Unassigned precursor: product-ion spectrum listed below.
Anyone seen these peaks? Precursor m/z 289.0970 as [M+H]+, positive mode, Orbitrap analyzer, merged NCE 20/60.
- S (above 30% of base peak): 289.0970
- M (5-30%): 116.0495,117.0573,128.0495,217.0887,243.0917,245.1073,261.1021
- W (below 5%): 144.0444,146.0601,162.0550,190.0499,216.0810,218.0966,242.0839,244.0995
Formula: C18H12N2O2
Smiles: O=C(O)c1cc(-c2c[nH]c3ccccc23)nc2ccccc12
Name: 2-(1H-indol-3-yl)quinoline-4-carboxylic acid
